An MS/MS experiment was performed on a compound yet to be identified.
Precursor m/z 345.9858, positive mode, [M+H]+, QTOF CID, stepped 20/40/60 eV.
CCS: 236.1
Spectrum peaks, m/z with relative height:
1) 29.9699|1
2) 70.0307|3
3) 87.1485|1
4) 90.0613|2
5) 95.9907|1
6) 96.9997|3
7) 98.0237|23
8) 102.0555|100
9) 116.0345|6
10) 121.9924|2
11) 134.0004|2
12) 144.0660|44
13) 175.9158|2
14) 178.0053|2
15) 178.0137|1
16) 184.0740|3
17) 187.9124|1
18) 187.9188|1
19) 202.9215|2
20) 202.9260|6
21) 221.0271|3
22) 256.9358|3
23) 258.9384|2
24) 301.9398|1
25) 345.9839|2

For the [M+H]+ case the neutral comes to 345.9858 - 1.0073 = 344.9785 Da.
Allowing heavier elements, C11H12BrN3O3S fits at +0.7 ppm (RDBE 7).
Candidate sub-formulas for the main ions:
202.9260 C5H4BrN2S+, loss of C6H9NO3
102.0555 C4H8NO2+, loss of C7H5BrN2OS
98.0237 C4H4NO2+, loss of C7H9BrN2OS
70.0307 C3H4NO+, loss of C8H9BrN2O2S
Fragment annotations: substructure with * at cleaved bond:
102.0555 *CNC(=O)OCC
98.0237 *CCNC(=O)OC*
70.0307 *CCNC(*)=O
Everything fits CCOC(=O)NCCc1nc(-c2sccc2Br)no1, a C11H12BrN3O3S molecule.
